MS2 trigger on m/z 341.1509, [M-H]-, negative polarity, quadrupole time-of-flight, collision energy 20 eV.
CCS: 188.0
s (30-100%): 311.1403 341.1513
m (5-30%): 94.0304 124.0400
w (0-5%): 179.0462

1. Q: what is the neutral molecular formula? C19H22N2O4
2. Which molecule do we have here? 5-[3-(hydroxymethyl)-3-phenylpiperidine-1-carbonyl]-4-methoxy-1,2-dihydropyridin-2-one
3. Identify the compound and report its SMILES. COc1cc(=O)[nH]cc1C(=O)N1CCCC(CO)(c2ccccc2)C1
